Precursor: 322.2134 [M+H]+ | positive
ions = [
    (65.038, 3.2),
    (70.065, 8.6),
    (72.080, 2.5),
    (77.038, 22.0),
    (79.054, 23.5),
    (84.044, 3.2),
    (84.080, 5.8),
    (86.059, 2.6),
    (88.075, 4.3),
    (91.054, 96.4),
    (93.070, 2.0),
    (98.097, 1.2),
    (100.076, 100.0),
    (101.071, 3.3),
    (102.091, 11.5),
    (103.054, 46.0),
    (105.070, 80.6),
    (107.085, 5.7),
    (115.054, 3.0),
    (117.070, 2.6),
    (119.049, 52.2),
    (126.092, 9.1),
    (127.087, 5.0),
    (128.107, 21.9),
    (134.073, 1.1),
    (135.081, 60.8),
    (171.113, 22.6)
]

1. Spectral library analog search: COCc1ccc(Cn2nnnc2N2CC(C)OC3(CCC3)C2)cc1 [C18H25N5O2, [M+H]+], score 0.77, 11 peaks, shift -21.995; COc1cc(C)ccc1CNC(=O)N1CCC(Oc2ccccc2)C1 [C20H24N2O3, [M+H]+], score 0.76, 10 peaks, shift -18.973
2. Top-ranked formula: C17H27N3O3
3. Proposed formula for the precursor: C17H28N3O3+
4. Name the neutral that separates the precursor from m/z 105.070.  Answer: C9H19N3O3
5. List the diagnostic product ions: 100.076 = methylene-morpholinium, 91.054 = benzyl/tropylium, 77.038 = phenyl
6. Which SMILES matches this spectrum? COCc1ccc(CNC(=O)NCCCN2CCOCC2)cc1
7. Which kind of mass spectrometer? Bruker timsTOF Pro 2
8. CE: 60 eV
9. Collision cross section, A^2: 172.5
